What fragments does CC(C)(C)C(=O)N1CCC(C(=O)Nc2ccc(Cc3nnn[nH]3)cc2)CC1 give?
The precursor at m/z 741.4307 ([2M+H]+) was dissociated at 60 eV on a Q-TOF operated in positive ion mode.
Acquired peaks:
data = [(106.0658, 40), (112.0764, 32), (168.1386, 8), (196.1333, 72), (199.1232, 13), (217.1342, 29), (269.1508, 6), (287.1619, 29), (301.1915, 100), (371.2194, 46)]
Ion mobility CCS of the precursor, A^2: 265.4
